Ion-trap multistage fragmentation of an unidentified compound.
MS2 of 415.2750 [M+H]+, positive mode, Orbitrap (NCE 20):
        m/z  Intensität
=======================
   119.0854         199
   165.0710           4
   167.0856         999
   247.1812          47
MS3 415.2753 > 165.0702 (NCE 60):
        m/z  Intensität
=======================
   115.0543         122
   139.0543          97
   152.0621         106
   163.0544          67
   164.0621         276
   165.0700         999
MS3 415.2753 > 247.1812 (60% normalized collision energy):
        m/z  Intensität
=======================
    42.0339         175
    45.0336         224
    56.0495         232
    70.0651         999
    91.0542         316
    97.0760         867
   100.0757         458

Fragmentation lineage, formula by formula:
C28H35N2O+ -(C15H26N2O)-> C13H9+
C28H35N2O+ -(C13H12)-> C15H23N2O+
Q: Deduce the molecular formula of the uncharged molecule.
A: C28H34N2O
Q: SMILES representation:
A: c1cccc(CCCN2CCN(CCOC(c3ccccc3)c3ccccc3)CC2)c1
